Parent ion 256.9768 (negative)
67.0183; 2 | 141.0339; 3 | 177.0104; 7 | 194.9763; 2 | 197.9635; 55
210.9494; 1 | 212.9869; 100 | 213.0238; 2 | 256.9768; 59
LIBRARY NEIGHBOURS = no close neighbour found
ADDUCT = [M-H]-
NEUTRAL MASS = 257.9850
CANDIDATE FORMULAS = C9H6O7S (+2.5 ppm), C10H8ClO4P (-3.1 ppm), C12H3ClN2O3 (+3.3 ppm), C11H8Cl2O3 (-3.8 ppm); 15 CHNOPSFCl formulas within 5 ppm
FORMULA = C11H8Cl2O3
SMILES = O=C(O)C1CC1C(=O)c1ccc(Cl)c(Cl)c1
INSTRUMENT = Orbitrap ID-X
COLLISION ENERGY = NCE 20
